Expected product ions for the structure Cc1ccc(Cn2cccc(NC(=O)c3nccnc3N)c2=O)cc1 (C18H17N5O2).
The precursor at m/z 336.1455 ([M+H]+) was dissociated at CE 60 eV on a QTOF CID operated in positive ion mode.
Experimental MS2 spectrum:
77.0395 [28.7]
79.0551 [26.2]
94.0407 [2.4]
103.0549 [22.2]
105.0704 [100.0]
Collision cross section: 192.5
